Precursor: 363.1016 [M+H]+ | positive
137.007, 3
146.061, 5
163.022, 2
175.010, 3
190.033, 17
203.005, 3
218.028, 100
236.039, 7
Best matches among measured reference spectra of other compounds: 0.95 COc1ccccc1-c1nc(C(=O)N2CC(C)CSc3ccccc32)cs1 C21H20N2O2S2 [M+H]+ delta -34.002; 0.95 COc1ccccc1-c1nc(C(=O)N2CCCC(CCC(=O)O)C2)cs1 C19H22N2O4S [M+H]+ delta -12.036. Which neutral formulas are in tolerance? C17H18N2O5S (+1.9 ppm), C12H25Cl2N2O4P (+3.9 ppm), C18H11FN6O2 (+4.3 ppm); 125 CHNOPSFCl formulas within 10 ppm. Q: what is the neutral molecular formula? C17H18N2O5S. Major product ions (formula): 218.028 C11H8NO2S+, 190.033 C10H8NOS+. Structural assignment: COc1ccccc1-c1nc(C(=O)N2CCOC(CC(=O)O)C2)cs1. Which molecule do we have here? 2-{4-[2-(2-methoxyphenyl)-1,3-thiazole-4-carbonyl]morpholin-2-yl}acetic acid. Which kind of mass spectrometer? Bruker timsTOF Pro 2. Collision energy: 40 eV. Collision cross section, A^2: 180.6.
